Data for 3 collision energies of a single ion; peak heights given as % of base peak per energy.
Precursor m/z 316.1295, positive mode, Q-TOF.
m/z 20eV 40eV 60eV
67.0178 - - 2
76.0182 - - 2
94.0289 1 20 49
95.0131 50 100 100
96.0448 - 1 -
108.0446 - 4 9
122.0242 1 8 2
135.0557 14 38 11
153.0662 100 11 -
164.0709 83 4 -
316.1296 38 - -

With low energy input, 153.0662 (C7H9N2O2+) is the prominent product ion; with high energy input, 95.0131 (C5H3O2+) is.
- What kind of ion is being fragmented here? [M+H]+
- Main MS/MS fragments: 164.0709 C9H10NO2+; 153.0662 C7H9N2O2+; 135.0557 C7H7N2O+; 95.0131 C5H3O2+; 94.0289 C5H4NO+
- Which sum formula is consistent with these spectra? C16H17N3O4
- Molecular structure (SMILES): CNC(=O)c1cc(OC2CCN(C(=O)c3ccco3)C2)ccn1
